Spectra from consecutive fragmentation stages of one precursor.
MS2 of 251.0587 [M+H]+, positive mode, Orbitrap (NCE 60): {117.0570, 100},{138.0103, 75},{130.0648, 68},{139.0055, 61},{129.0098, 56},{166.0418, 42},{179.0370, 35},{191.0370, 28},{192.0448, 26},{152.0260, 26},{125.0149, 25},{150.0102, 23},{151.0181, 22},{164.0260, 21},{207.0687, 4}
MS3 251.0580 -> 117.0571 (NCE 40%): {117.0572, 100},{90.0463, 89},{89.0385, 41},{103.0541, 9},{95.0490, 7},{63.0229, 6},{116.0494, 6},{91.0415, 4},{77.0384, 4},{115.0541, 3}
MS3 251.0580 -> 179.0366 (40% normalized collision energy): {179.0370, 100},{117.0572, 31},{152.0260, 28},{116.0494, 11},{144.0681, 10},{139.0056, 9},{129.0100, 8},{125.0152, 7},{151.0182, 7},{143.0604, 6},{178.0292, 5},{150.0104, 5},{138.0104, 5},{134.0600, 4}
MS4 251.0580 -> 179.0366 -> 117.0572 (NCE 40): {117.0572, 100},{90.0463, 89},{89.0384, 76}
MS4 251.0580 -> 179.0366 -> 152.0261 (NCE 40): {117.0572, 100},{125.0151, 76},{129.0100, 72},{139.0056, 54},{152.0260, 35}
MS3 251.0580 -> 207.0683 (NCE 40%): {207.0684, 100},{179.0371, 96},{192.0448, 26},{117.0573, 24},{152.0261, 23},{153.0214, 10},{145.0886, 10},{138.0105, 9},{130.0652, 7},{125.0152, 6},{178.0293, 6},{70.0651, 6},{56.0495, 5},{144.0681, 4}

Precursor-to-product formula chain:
C12H12ClN2O2+ -(C3H4O2)-> C9H8ClN2+ -(CHN)-> C8H7ClN+
C12H12ClN2O2+ -(CO2)-> C11H12ClN2+
{"formula": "C12H11ClN2O2", "name": "1-(4-chlorophenyl)-5-ethyl-1H-pyrazole-4-carboxylic acid", "smiles": "CCc1c(C(=O)O)cnn1-c1ccc(Cl)cc1"}
